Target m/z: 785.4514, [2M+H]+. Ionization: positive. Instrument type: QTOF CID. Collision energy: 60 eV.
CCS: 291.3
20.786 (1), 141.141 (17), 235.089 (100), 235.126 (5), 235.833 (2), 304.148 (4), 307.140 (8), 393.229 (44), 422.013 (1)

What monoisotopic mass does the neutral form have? 392.2212. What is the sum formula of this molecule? C23H28N4O2. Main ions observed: 393.229 C23H29N4O2+. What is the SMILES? CCC(CO)N1CCN(C(=O)c2ccc3c(c2)ncn3-c2cccc(C)c2)CC1.
